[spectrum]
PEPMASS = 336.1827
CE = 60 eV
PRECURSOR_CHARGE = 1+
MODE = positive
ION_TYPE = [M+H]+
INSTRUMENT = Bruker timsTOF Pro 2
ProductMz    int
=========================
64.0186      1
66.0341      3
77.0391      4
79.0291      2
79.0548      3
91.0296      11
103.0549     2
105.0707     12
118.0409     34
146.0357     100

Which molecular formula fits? C19H21N5O
Which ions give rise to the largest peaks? 146.0357 C7H4N3O+; 118.0409 C6H4N3+; 105.0707 C8H9+; 91.0296 C5H3N2+; 77.0391 C6H5+
Characteristic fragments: 77.0391 = phenyl
RDB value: 12
What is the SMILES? Cc1cccc(CN2CCN(C(=O)c3cnn4cccnc34)CC2)c1
